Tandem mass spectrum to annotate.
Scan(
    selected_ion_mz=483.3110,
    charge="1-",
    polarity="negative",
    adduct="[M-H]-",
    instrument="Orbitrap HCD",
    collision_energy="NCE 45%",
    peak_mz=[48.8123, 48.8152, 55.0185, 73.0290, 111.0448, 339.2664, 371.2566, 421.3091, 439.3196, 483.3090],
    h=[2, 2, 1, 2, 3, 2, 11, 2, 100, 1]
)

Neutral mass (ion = [M-H]-): 483.3110 + 1.0073 = 484.3183 Da.
How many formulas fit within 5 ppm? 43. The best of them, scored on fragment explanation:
C24H45N4O4P +0.9 ppm, 97%
C30H44O5 -1.2 ppm, 97%
C25H44F4O4 +1.5 ppm, 97%
C23H41FN6O4 +1.9 ppm, 97%
Rather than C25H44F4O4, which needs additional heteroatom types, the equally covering C30H44O5 is selected (-1.2 ppm, RDBE 9).
Assigned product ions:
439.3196 C29H43O3-, loss of carbon dioxide (CO2)
371.2566 C24H35O3-, loss of C6H8O2
Structural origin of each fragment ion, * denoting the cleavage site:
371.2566 *C(C(=O)O)C1CCC2(C)C3=C(CCC12C)C1(C)CCC(=O)C(C)(C)C1CC3
So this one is (24E)-3-Oxolanosta-8,24-diene-21,26-dioic acid, C30H44O5, with SMILES CC(=CCCC(C(=O)O)C1CCC2(C)C3=C(CCC12C)C1(C)CCC(=O)C(C)(C)C1CC3)C(=O)O.
Compound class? Triterpenoids
